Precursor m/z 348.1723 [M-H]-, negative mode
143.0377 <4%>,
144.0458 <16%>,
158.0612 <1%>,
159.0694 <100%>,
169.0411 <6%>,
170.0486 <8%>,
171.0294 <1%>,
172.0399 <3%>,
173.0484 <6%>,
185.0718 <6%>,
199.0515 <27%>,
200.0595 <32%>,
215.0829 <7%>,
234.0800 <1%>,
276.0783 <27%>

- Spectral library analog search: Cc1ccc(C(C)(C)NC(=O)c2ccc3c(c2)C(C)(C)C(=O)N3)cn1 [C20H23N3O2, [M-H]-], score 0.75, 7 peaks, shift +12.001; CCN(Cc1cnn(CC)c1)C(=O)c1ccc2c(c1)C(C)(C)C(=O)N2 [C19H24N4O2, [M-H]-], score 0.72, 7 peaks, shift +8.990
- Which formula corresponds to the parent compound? C21H23N3O2
- Major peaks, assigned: 276.0783 C16H10N3O2-; 200.0595 C11H8N2O2-; 199.0515 C11H7N2O2-; 159.0694 C10H9NO-; 144.0458 C9H6NO-
- Which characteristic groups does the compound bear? amide; lactam; benzene ring; pyridine
- Structure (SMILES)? CC1(C)C(=O)Nc2ccc(C(=O)N3CC(C)(C)C3c3cccnc3)cc21
- Instrument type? Bruker timsTOF Pro 2
- CE: 60 eV
- Collision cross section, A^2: 196.4
